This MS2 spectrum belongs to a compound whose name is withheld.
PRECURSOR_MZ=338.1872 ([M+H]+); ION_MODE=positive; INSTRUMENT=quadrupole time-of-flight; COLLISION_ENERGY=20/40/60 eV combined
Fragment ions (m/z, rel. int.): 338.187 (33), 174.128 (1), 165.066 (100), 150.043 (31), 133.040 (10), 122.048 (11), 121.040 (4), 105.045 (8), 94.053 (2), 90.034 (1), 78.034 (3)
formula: C20H23N3O2
smiles: C(=O)(Nc1ccc(OC)nc1C)N1CC2(CCC2)C1c1ccccc1
